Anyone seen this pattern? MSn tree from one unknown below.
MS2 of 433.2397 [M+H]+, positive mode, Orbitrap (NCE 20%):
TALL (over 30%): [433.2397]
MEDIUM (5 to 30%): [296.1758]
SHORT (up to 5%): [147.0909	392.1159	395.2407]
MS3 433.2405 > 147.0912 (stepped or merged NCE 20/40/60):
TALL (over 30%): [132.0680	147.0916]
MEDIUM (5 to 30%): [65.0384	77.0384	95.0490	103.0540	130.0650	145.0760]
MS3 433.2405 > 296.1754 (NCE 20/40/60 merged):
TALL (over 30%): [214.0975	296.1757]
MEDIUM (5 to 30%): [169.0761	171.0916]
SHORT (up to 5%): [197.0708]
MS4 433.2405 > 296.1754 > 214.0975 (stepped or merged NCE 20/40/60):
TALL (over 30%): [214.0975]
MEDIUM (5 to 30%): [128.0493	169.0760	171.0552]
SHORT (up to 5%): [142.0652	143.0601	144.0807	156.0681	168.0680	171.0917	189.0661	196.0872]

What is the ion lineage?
C26H30FN4O+ -(C17H19FN2O)-> C9H11N2+
C26H30FN4O+ -(C8H8FN)-> C18H22N3O+ -(C6H10)-> C12H12N3O+
FORMULA: C26H29FN4O
SMILES: O=C(NC1CCCCC1)c1ccc2ccnc(N3CCN(c4ccccc4F)CC3)c2c1
